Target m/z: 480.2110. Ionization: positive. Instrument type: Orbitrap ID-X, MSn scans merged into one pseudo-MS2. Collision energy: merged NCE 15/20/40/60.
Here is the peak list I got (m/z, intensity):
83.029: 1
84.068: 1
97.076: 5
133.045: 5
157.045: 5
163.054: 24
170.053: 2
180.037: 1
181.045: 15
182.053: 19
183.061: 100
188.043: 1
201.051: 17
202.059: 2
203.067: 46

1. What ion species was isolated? [M+H]+
2. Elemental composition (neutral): C27H27F2N3O3
3. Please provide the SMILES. c1(C(=O)OC)ccccc1NC(=O)CN1CCN(C(c2ccc(F)cc2)c2ccc(F)cc2)CC1
